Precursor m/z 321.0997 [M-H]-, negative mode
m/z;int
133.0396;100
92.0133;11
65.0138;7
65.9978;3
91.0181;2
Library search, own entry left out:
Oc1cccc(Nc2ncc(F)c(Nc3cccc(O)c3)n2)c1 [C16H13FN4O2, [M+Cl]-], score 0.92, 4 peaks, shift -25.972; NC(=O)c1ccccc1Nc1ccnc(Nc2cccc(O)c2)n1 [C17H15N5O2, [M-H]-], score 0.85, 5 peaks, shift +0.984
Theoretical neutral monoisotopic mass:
322.1066
What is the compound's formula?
C17H14N4O3
Q: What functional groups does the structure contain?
carboxylic acid, phenol, aniline nitrogen, benzene ring, pyrimidine
Annotation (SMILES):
c1cc(O)cc(Nc2nccc(Nc3ccccc3C(=O)O)n2)c1
Record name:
4-anilinopyrimidine 8c
Instrument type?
Orbitrap ID-X
Energy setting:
NCE 60%
